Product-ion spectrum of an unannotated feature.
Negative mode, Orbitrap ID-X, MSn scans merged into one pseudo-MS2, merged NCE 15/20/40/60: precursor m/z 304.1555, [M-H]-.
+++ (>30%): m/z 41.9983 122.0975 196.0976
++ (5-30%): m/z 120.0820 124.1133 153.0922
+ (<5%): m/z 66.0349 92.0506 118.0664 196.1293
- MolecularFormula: C17H23NO4
- Structure, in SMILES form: O=C(NC(CC1CCCCC1)C(=O)O)OCc1ccccc1
